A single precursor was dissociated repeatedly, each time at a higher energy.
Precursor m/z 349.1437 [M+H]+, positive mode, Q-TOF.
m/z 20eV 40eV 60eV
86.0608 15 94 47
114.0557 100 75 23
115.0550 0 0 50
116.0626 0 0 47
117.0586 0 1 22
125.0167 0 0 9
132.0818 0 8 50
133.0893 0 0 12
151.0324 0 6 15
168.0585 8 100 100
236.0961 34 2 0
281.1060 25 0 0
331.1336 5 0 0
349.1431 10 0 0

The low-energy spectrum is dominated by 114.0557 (C5H8NO2+), the high-energy spectrum by 168.0585 (C9H11ClN+).
formula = C17H21ClN4O2
smiles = c1ccn(C(c2ccccc2Cl)C(C)NC(=O)CN(C)C(C)=O)n1
name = N-[1-(2-chlorophenyl)-1-(1H-pyrazol-1-yl)propan-2-yl]-2-(N-methylacetamido)acetamide
